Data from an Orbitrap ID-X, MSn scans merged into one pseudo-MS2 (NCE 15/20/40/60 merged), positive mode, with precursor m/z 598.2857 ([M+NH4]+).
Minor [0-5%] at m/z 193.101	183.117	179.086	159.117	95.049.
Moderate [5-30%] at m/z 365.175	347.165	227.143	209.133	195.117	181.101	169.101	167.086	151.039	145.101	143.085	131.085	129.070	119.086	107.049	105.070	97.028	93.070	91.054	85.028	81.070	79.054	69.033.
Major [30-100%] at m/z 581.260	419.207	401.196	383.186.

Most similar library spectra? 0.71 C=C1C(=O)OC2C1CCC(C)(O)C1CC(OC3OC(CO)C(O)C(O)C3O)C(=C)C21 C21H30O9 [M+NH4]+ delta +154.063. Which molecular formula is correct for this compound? C29H40O12. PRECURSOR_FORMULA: C29H44NO12+. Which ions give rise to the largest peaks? 581.260 C29H41O12+; 419.207 C23H31O7+; 401.196 C23H29O6+; 383.186 C23H27O5+; 365.175 C23H25O4+. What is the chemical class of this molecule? Lipids and lipid-like molecules > Steroids and steroid derivatives > Steroidal glycosides. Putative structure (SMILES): CC12CCC3C(CCC4(OC5OC(CO)C(O)C(O)C5O)C5OC5CCC34O)C1(O)CC(O)C2c1ccc(=O)oc1.
